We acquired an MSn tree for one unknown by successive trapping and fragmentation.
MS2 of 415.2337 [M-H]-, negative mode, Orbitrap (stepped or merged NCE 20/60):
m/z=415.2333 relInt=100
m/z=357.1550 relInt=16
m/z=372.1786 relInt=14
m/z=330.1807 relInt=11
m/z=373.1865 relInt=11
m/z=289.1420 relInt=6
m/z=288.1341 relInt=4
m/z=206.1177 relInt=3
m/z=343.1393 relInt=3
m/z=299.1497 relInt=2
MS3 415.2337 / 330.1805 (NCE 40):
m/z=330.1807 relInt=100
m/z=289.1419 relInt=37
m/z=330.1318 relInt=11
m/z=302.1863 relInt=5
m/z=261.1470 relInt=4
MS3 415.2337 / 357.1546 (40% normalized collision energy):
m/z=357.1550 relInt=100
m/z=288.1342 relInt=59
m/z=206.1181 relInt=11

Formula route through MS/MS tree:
C22H31N4O4-, minus C4H10 gives C18H21N4O4-
FORMULA: C22H32N4O4
CLASS: Purines and purine derivatives
SMILES: O=c1c2[nH]c(C34CCC(CCC(=O)O)(CC3)CC4)nc2n(CCC)c(=O)n1CCC
NAME: Tonapofylline
